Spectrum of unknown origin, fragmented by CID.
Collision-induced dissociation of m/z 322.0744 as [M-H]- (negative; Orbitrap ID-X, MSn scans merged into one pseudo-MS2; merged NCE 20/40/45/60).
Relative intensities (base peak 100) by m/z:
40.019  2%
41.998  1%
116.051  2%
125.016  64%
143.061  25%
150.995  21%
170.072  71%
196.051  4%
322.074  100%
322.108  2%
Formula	C18H14ClN3O
Groups	amide; benzene ring; pyrimidine; aryl chloride
Smiles	O=C(Cc1ccc(Cl)cc1)Nc1cnc(-c2ccccc2)nc1
